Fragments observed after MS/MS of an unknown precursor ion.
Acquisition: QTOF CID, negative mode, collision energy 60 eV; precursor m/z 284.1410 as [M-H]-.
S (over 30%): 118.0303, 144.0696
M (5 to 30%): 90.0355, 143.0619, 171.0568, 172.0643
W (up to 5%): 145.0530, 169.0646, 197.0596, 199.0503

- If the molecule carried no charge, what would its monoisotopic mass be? 285.1477
- Precursor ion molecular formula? C16H18N3O2-
- Annotated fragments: 199.0503 C11H7N2O2-; 172.0643 C10H8N2O-; 171.0568 C10H7N2O-; 144.0696 C9H8N2-; 143.0619 C9H7N2-
- Assign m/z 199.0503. C11H7N2O2-
- Determine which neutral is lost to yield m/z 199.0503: C5H11N
- Formula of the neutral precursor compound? C16H19N3O2
- Unsaturation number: 9
- Functional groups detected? amide; methoxy; benzene ring; imidazole
- Structure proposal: c1(C(=O)N2CC(C)C2)nc(-c2cccc(OC)c2)[nH]c1C
- What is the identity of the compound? 2-(3-methoxyphenyl)-5-methyl-4-(3-methylazetidine-1-carbonyl)-1H-imidazole
